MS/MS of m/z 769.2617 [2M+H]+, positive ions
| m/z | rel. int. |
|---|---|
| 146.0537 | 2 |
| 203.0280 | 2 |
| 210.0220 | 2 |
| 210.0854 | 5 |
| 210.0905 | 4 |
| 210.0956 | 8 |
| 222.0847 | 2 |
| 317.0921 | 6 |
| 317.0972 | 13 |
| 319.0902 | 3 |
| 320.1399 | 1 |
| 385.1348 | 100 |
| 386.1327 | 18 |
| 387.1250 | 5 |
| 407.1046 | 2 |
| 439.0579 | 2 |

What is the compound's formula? C19H20N4O3S. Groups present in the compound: amide; sulfonamide; benzene ring; imidazole. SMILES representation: CCNS(=O)(=O)c1cccc(C(=O)Nc2cccc(Cn3ccnc3)c2)c1. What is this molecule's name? 3-(ethylsulfamoyl)-N-{3-[(1H-imidazol-1-yl)methyl]phenyl}benzamide. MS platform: Bruker timsTOF Pro 2. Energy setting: stepped 20/40/60 eV. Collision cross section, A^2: 257.1.
